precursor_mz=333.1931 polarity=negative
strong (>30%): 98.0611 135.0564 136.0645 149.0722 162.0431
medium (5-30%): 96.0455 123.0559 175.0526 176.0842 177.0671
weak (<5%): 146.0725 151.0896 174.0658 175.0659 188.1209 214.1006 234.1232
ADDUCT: [M-H]-
NEUTRAL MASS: 334.2005
CANDIDATE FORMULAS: C15H28F2N4S (+0.3 ppm), C17H26N4O3 (-0.3 ppm), C12H27ClN8O (+2.2 ppm), C16H30O7 (+3.7 ppm), C17H31FO3S (+7.7 ppm); 19 CHNOPSFCl formulas within 10 ppm
FORMULA: C17H26N4O3
FRAGMENTS: 162.0431 C8H6N2O2-, 149.0722 C8H9N2O-, 136.0645 C7H8N2O-, 135.0564 C7H7N2O-, 98.0611 C5H8NO-
SMILES: Cc1nc(C)c(CCC(=O)NCC(C)N2CCCCC2=O)c(=O)[nH]1
INSTRUMENT: Bruker timsTOF Pro 2
COLLISION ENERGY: 60 eV
CCS: 179.7
